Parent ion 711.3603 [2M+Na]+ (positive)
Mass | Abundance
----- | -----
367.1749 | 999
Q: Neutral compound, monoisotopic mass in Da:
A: 344.1848
Q: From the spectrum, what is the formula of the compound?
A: C18H24N4O3
Q: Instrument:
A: Bruker timsTOF Pro 2
Q: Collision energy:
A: 20 eV
Q: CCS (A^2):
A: 251.0
